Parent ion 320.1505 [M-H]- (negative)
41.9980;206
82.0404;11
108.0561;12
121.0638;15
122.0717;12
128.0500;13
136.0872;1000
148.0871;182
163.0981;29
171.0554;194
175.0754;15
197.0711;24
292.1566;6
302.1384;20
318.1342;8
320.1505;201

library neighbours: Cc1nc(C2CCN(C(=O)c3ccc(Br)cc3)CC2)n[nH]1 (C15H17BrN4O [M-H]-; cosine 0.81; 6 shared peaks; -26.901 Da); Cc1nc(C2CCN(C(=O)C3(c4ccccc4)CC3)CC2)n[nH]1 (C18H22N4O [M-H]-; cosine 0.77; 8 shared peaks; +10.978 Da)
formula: C18H19N5O
fragments: 171.0554 C10H7N2O-; 148.0871 C8H10N3-; 136.0872 C7H10N3-; 41.9980 CNO-
smiles: Cc1nc(C2CCN(C(=O)c3ccc4ncccc4c3)CC2)n[nH]1
name: 6-[4-(5-METHYL-4H-1,2,4-TRIAZOL-3-YL)PIPERIDINE-1-CARBONYL]QUINOLINE
instrument: Orbitrap ID-X
collision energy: NCE 45%
